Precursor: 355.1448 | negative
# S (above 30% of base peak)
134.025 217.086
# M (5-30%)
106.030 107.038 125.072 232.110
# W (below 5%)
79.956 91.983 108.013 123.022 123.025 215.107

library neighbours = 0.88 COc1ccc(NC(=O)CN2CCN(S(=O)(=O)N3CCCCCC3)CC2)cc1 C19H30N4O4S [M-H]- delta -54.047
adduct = [M-H]-
neutral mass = 356.1518
candidate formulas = C13H18F2N8O2 (0.0 ppm), C15H24N4O4S (+0.7 ppm), C19H16N8 (+6.4 ppm), C11H20N10O2S (+8.2 ppm); 66 CHNOPSFCl formulas within 10 ppm
formula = C15H24N4O4S
fragments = 232.110 C12H14N3O2-, 134.025 C7H4NO2-, 125.072 C6H9N2O-
smiles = COc1ccc(NC(=O)CN2CCN(S(=O)(=O)N(C)C)CC2)cc1
name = 2-[4-(dimethylsulfamoyl)piperazin-1-yl]-N-(4-methoxyphenyl)acetamide
instrument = Bruker timsTOF Pro 2
collision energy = 40 eV
ccs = 183.5
